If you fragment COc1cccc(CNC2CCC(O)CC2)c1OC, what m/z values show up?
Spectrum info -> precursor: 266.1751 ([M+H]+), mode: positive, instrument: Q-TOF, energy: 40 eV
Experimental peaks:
91.055 (197)
135.045 (268)
136.053 (999)
151.076 (48)
